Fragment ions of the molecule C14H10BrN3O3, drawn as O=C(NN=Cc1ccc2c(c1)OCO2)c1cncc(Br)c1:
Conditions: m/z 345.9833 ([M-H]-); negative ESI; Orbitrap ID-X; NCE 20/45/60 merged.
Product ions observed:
[41.998]=15
[44.998]=6
[78.918]=87
[118.029]=26
[134.024]=7
[345.983]=100
